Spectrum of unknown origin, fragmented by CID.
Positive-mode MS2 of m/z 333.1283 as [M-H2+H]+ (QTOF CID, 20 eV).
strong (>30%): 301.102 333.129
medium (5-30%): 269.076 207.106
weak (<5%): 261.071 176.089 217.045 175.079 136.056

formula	C17H22N2O3S
rdbe	8
groups	amide; benzene ring; thiazole
smiles	Cc1cc(C)c2nc(NC(=O)CCOC3CCOCC3)sc2c1
name	N-(4,6-dimethyl-1,3-benzothiazol-2-yl)-3-(oxan-4-yloxy)propanamide
